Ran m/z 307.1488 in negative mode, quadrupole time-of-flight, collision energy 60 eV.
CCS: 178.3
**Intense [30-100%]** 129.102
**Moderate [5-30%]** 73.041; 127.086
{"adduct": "[M-H]-", "formula": "C16H24N2O2S", "precursor_ion": "C16H23N2O2S-", "fragments": "129.102 C6H13N2O-; 73.041 C2H5N2O-", "smiles": "Cc1cccc(CSCC(=O)NCC(=O)NC(C)(C)C)c1"}
